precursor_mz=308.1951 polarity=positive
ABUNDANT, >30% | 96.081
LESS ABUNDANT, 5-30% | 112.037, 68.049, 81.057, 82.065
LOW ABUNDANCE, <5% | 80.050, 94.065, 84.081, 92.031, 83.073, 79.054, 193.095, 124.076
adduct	[M+H]+
candidate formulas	C9H22FN9O2 (-0.7 ppm), C14H24F3N3O (+2.2 ppm), C17H23F2N3 (+5.9 ppm), C13H26FN3O4 (-9.5 ppm), C14H30ClN3S (+9.5 ppm); 15 CHNOPSFCl formulas within 10 ppm
formula	C14H24F3N3O
precursor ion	C14H25F3N3O+
smiles	O=C(CN1CCCC(N2CCCCC2)C1)NCC(F)(F)F
instrument	Bruker timsTOF Pro 2
collision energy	60 eV
ccs	166.2
